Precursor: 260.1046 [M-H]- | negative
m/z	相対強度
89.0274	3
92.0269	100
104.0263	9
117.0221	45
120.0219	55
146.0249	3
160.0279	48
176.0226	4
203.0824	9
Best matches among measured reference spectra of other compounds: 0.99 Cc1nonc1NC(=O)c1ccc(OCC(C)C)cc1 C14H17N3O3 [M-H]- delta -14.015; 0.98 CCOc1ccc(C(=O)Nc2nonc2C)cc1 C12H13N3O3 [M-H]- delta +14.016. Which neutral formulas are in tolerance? C13H15N3O3 (+2.0 ppm), C7H17F2N3O5 (-6.7 ppm), C8H15F4N3O2 (+7.0 ppm), C13H15F4N (-8.4 ppm); 15 CHNOPSFCl formulas within 10 ppm. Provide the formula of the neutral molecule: C13H15N3O3. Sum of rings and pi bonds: 8. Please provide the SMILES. CCCOc1ccc(C(=O)Nc2nonc2C)cc1. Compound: N-(4-methyl-1,2,5-oxadiazol-3-yl)-4-propoxybenzamide. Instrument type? Bruker timsTOF Pro 2. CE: 40 eV. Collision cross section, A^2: 166.2.
